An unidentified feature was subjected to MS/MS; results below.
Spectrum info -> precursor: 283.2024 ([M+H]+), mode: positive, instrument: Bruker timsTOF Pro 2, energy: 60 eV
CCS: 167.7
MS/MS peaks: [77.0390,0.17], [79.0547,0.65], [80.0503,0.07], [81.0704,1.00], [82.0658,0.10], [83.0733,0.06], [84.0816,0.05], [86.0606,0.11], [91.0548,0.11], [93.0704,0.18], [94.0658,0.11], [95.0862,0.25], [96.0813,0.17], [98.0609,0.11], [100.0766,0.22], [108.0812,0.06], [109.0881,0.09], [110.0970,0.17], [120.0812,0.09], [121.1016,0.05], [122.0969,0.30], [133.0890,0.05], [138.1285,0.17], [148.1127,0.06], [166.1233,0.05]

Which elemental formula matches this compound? C15H26N2O3
Please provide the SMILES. O=C(NCC1COCCO1)N1CCCC1C1CCCC1
